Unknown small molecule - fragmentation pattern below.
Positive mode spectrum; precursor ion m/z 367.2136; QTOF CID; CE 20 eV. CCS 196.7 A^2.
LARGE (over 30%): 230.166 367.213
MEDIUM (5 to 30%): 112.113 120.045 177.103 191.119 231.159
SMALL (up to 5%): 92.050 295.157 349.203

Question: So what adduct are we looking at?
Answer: [M+H]+
Question: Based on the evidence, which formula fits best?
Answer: C21H26N4O2
Question: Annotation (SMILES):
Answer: C(=O)(c1cncc(C)c1)N1CC(C)N(C(=O)c2cncc(C)c2)CC1(C)C
